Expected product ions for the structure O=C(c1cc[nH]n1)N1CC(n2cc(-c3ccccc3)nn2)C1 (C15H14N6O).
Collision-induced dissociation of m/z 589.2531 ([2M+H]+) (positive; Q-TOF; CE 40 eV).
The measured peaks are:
95.025; 49 C4H3N2O+
136.051; 2 C6H6N3O+
144.081; 3
150.067; 26 C7H8N3O+
156.081; 10
173.108; 2
212.082; 7 C12H10N3O+
295.131; 100 C15H15N6O+
Collision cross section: 230.8
